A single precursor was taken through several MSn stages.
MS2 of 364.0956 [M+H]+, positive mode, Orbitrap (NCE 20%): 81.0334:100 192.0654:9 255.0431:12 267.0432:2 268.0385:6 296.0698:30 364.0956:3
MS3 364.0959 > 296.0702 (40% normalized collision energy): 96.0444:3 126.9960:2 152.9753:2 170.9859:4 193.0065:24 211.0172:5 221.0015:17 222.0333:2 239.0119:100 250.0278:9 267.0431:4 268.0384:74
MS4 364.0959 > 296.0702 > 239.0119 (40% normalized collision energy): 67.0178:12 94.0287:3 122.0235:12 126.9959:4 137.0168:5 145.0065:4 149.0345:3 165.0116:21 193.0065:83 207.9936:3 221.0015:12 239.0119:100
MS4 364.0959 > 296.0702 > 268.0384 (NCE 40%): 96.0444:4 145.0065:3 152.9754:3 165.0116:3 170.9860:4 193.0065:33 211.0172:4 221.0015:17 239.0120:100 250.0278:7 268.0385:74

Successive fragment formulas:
C16H18N3O5S+ -(C4H4O)-> C12H14N3O4S+ -(C3H7N)-> C9H7N2O4S+
C16H18N3O5S+ -(C4H4O)-> C12H14N3O4S+ -(C2H4)-> C10H10N3O4S+
{"formula": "C16H17N3O5S", "smiles": "CCOC(=O)c1csc(NC(=O)C2CC(=O)N(Cc3ccco3)C2)n1", "name": "ethyl 2-({[1-(furan-2-ylmethyl)-5-oxopyrrolidin-3-yl]carbonyl}amino)-1,3-thiazole-4-carboxylate"}
